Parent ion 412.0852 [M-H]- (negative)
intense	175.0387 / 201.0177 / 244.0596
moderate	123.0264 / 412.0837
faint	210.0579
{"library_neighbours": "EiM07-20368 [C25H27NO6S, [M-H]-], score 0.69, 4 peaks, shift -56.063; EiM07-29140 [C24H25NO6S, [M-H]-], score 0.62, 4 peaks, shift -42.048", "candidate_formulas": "C16H26Cl2FN3S2 (-1.1 ppm), C21H19NO6S (-2.0 ppm), C17H15N7O4S (+4.5 ppm); 111 CHNOPSFCl formulas within 5 ppm", "formula": "C21H19NO6S", "fragments": "244.0596 C13H10NO4-, 201.0177 C11H5O4-, 175.0387 C10H7O3-", "rdbe": "13", "groups": "carboxylic acid; amide; phenol; thioether; benzene ring", "smiles": "O=C(Cc1cc(=O)oc2cc(O)ccc12)NC(CSCc1ccccc1)C(=O)O", "name": "EiM07-29661", "instrument": "Orbitrap ID-X", "collision_energy": "15% (normalized)"}
